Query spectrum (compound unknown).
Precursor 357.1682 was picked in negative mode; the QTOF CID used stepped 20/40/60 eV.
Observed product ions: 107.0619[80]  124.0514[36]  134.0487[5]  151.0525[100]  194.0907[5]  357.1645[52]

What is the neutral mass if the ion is [M-H]-? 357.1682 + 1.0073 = 358.1755 Da.
Mass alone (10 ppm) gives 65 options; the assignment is C17H22N6O3, error +0.4 ppm, RDBE 10.
Fragment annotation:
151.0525 C7H7N2O2-, loss of C10H14N4O
124.0514 C5H6N3O-, loss of C12H15N3O2
107.0619 C6H7N2-, loss of C11H14N4O3
Candidate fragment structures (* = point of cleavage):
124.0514 *Nc1nccn(C)c1=O
107.0619 *c1n[nH]c2c1CCC2
In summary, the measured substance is Cn1ccnc(NCC2CN(C(=O)c3n[nH]c4c3CCC4)CCO2)c1=O, of composition C17H22N6O3.
